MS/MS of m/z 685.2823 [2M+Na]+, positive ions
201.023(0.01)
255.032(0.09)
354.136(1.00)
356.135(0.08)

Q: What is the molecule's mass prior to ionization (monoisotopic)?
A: 331.1467
Q: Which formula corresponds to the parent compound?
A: C16H21N5OS
Q: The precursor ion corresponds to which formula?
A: C32H42N10NaO2S2+
Q: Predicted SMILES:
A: CC1CCN(C(=O)C(C)Sc2n[nH]c(-c3ccccn3)n2)CC1
Q: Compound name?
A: 1-(4-methylpiperidin-1-yl)-2-{[5-(pyridin-2-yl)-1H-1,2,4-triazol-3-yl]sulfanyl}propan-1-one
Q: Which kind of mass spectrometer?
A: Bruker timsTOF Pro 2
Q: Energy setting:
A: stepped 20/40/60 eV
Q: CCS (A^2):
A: 254.7
